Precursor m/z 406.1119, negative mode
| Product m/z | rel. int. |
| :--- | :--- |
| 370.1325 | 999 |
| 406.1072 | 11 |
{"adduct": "[M+Cl]-", "candidate_formulas": "C9H21F4N5O6 (-0.8 ppm), C15H28ClFNO4P (-0.9 ppm), C23H18FN3O (-2.4 ppm), C18H21N5O2S (+2.4 ppm), C17H26ClN3O2S (-2.5 ppm); 37 CHNOPSFCl formulas within 5 ppm", "formula": "C18H21N5O2S", "groups": "sulfonamide, benzene ring", "smiles": "Cc1ccc(C)c(S(=O)(=O)NCCNc2ccc(-n3cccc3)nn2)c1", "name": "N-(2-((6-(1H-pyrrol-1-yl)pyridazin-3-yl)amino)ethyl)-2,5-dimethylbenzenesulfonamide", "instrument": "Orbitrap ID-X", "collision_energy": "NCE 15"}
